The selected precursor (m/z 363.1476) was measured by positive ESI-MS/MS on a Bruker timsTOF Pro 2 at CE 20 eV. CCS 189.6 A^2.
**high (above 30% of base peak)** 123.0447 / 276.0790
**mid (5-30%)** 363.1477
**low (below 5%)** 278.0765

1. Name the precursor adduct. [M+H]+
2. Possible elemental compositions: C12H23ClN8OS (-0.2 ppm), C19H23ClN2O3 (+1.7 ppm), C13H21F2N6O2P (-7.9 ppm), C14H25F3O5S (+7.9 ppm); 96 CHNOPSFCl formulas within 10 ppm
3. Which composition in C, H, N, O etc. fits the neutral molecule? C19H23ClN2O3
4. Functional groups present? amide; tertiary amine; benzene ring; morpholine; furan; aryl chloride
5. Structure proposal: Cc1cc(C(=O)NCC(c2ccc(Cl)cc2)N2CCOCC2)c(C)o1
